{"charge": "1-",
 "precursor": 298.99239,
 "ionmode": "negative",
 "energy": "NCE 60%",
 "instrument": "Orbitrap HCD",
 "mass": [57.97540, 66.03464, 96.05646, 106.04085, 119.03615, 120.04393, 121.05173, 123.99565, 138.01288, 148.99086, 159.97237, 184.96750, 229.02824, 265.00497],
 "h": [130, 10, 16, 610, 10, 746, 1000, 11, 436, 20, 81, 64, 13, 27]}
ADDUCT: [M-H]-
FORMULA: C11H10Cl2N4S
FRAGMENTS: 138.01288 C5H4N3S-; 121.05173 C5H5N4-; 120.04393 C5H4N4-; 106.04085 C5H4N3-; 57.97540 CNS-
GROUPS: aniline nitrogen; benzene ring; pyrazole; aryl chloride
SMILES: Cc1cc2n(n1)SC(Nc1cc(Cl)ccc1Cl)N2
